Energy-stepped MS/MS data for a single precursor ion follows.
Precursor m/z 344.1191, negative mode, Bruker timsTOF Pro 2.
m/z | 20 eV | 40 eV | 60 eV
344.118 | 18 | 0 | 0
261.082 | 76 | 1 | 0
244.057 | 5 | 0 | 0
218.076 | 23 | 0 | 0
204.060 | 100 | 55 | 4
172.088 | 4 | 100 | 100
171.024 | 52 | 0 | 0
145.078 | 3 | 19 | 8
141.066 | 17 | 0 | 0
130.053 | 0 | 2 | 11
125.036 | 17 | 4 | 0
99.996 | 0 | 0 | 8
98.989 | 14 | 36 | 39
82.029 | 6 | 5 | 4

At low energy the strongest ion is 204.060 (C10H10N3S-), but at high energy 172.088 (C10H10N3-) outgrows it.
ADDUCT	[M-H]-
FORMULA	C16H19N5O2S
SMILES	CCc1ccccc1-n1cnnc1SCC(=O)NC1CNC(=O)C1
NAME	2-{[4-(2-ethylphenyl)-4H-1,2,4-triazol-3-yl]sulfanyl}-N-(5-oxopyrrolidin-3-yl)acetamide
